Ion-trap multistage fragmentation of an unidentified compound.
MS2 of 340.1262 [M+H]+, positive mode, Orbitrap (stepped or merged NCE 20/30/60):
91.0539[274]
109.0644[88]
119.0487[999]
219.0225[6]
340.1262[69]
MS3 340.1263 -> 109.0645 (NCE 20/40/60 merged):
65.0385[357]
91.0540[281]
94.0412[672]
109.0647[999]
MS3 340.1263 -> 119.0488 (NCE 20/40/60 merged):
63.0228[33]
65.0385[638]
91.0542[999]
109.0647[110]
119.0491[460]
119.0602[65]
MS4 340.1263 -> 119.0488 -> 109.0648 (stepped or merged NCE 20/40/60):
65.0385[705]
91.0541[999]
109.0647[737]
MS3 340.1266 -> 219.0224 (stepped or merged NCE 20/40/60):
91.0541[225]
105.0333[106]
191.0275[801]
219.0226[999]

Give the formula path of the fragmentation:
C16H17F3N3O2+ -(C8H10F3N3O)-> C8H7O+
Neutral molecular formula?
C16H16F3N3O2
Predicted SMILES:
Cc1ccccc1C(=O)N1CCCC(c2nnc(C(F)(F)F)o2)C1
